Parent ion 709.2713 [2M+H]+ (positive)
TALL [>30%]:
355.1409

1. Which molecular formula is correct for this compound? C18H18N4O4
2. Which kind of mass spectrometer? Bruker timsTOF Pro 2
3. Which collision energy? 20 eV
4. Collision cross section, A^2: 258.1
